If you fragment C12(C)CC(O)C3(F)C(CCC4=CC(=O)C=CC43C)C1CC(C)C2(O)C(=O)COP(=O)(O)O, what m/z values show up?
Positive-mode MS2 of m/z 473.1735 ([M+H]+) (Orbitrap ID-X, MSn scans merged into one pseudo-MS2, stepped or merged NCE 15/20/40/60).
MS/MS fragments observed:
+++ (above 30% of base peak):
301.1586,277.1584 [C20H21O+],319.1690 [C22H23O2+],291.1741,147.0803 [C10H11O+],337.1796 [C22H25O3+],121.0647 [C8H9O+],171.0804 [C12H11O+],159.0803 [C11H11O+],237.1271 [C17H17O+],98.9839 [H4O4P+],355.1899 [C22H27O4+]
++ (5-30%):
286.1350,309.1851 [C21H25O2+],279.1740 [C20H23O+],119.0854 [C9H11+],435.1561 [C22H28O7P+],91.0540 [C7H7+],105.0697 [C8H9+],271.1113
